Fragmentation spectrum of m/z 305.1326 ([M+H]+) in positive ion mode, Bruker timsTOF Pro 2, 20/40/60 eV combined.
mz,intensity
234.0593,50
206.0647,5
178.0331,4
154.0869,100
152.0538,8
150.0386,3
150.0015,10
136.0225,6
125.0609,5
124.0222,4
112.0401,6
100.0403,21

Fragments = 234.0593 C12H12NO2S+, 154.0869 C8H12NO2+, 100.0403 C4H6NO2+
Formula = C16H20N2O2S
Rdbe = 8
Smiles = O=C(CCC(=O)N1CCSc2ccccc21)NCC1CC1
